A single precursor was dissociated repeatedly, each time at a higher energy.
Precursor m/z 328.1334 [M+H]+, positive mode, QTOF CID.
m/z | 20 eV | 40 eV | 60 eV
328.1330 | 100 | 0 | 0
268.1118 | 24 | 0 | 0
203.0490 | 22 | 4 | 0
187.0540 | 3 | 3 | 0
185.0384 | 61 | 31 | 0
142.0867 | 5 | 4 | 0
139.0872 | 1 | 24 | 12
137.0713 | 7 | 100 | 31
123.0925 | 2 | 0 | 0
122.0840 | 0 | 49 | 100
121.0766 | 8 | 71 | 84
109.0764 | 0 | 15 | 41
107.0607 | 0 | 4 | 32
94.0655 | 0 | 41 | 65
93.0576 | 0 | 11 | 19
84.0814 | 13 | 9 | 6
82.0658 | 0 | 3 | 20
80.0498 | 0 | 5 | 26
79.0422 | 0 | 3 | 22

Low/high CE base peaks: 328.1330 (C14H22N3O4S+) / 122.0840 (C7H10N2+).
FRAGMENTS	268.1118 C12H18N3O2S+, 185.0384 C7H9N2O2S+, 122.0840 C7H10N2+, 121.0766 C7H9N2+, 109.0764 C6H9N2+, 107.0607 C6H7N2+, 94.0655 C6H8N+, 84.0814 C5H10N+
FORMULA	C14H21N3O4S
SMILES	CN(C)c1ccc(S(=O)(=O)N2CCCCC2CC(=O)O)cn1
